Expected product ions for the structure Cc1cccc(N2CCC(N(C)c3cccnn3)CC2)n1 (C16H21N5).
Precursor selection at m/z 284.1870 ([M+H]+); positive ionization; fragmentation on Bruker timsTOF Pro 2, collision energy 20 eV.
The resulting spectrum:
> 175.123 / 100
> 284.187 / 47
> 121.076 / 42
> 173.108 / 11
Collision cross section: 161.7
